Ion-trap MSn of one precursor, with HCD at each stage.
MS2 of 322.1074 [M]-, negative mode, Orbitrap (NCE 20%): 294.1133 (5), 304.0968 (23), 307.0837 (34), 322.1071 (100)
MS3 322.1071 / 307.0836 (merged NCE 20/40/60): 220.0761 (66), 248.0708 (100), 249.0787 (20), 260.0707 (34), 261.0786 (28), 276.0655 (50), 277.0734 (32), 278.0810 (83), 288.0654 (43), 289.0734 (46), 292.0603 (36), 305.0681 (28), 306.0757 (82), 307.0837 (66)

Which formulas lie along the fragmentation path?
C19H16NO4-, minus CH3 gives C18H13NO4-
Question: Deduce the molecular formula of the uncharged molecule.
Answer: C19H16NO4+
Question: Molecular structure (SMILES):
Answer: COc1cc2c(cc1O)CC[n+]1cc3c4c(ccc3cc1-2)OCO4
Question: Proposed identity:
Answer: Groenlandicine
